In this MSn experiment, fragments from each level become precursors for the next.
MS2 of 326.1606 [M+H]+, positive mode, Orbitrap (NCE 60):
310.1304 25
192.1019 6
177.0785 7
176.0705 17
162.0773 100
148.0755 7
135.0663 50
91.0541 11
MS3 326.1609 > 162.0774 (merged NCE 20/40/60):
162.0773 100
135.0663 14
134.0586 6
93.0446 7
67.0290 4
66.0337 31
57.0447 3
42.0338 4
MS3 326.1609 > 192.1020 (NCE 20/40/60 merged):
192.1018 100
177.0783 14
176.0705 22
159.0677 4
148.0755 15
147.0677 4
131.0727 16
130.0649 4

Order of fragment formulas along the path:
C17H20N5O2+ -(C10H12O2)-> C7H8N5+
C17H20N5O2+ -(C6H6N4)-> C11H14NO2+
Based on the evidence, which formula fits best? C17H19N5O2
Structure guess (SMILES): COc1cc2c(cc1OC)CN(c1ccc3nnc(C)n3n1)CC2
